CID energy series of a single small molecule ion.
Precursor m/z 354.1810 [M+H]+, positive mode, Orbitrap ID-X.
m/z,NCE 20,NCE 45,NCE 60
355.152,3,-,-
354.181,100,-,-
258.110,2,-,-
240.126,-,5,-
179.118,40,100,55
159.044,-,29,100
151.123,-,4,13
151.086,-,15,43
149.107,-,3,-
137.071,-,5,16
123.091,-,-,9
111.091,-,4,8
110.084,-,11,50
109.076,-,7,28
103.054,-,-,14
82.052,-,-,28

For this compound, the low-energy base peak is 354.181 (C20H24N3O3+) and the high-energy base peak is 159.044 (C10H7O2+).
formula: C20H23N3O3
smiles: CCn1ccnc1C1OCCCC1NC(=O)c1oc2ccccc2c1C
